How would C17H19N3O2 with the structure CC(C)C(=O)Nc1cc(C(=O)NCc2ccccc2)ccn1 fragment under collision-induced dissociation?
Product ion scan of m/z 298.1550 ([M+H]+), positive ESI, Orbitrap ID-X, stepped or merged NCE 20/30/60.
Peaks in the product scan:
| m/z | rel. int. | ion |
|---|---|---|
| 41.038 | 5 | C3H5+ |
| 43.054 | 5 | C3H7+ |
| 90.033 | 6 | C6H4N+ |
| 91.054 | 54 | C7H7+ |
| 94.052 | 6 | C5H6N2+ |
| 95.060 | 30 | C5H7N2+ |
| 96.044 | 9 |  |
| 121.039 | 4 | C6H5N2O+ |
| 123.055 | 9 | C6H7N2O+ |
| 146.023 | 4 |  |
| 150.066 | 7 | C7H8N3O+ |
| 160.050 | 4 | C8H6N3O+ |
| 176.107 | 7 |  |
| 178.061 | 7 | C8H8N3O2+ |
| 187.050 | 30 | C10H7N2O2+ |
| 228.113 | 100 | C13H14N3O+ |
| 229.097 | 4 |  |
| 280.145 | 24 | C17H18N3O+ |
| 298.155 | 86 | C17H20N3O2+ |
